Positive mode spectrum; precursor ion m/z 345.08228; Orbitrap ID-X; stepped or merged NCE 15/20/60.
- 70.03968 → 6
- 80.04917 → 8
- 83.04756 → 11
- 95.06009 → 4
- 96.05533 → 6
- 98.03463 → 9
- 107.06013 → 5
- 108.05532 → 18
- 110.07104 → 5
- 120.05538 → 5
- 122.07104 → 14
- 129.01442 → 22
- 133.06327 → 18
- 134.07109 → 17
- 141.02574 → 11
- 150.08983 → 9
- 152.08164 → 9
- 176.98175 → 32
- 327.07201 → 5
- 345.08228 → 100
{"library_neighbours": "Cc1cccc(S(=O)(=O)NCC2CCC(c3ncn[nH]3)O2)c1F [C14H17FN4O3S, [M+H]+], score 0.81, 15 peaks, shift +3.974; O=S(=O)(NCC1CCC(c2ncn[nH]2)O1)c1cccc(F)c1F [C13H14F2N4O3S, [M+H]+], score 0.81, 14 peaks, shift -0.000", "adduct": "[M+H]+", "neutral_mass": "344.0755", "candidate_formulas": "C13H14F2N4O3S (-1.3 ppm), C14H16O10 (+1.9 ppm), C16H13FN4O2S (+2.0 ppm), C12H19Cl2F5O (+4.9 ppm); 52 CHNOPSFCl formulas within 5 ppm", "formula": "C13H14F2N4O3S", "precursor_ion": "C13H15F2N4O3S+", "smiles": "O=S(=O)(NCC1CCC(c2ncn[nH]2)O1)c1ccc(F)cc1F"}
